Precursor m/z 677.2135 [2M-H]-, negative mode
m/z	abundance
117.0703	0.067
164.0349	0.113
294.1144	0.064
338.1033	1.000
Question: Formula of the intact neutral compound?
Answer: C19H17NO5
Question: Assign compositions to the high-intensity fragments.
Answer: 338.1033 C19H16NO5-; 294.1144 C18H16NO3-; 164.0349 C8H6NO3-; 117.0703 C9H9-
Question: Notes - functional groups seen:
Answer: carboxylic acid; amide; benzene ring; pyrrolidine
Question: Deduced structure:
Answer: O=C(O)C1CN(C(=O)c2cccc3c2OCO3)CC1c1ccccc1
Question: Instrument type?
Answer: Bruker timsTOF Pro 2
Question: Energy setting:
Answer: 40 eV
Question: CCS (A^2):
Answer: 249.4
